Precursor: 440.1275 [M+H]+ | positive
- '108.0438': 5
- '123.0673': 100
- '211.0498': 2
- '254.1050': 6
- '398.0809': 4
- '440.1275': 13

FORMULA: C22H21N3O5S
SMILES: CCCN1C(=O)c2cc(S(=O)(=O)Nc3ccccc3OC)ccc2Oc2cccnc21
INSTRUMENT: Orbitrap ID-X
COLLISION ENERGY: NCE 30
